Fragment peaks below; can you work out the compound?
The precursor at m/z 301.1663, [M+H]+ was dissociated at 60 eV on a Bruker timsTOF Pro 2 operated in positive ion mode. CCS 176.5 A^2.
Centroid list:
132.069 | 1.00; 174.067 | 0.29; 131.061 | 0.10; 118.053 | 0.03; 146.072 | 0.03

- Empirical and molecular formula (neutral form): C16H20N4O2
- Give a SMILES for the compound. O=C(NCc1ccn2ccnc2c1)N1CCOCC1C1CC1
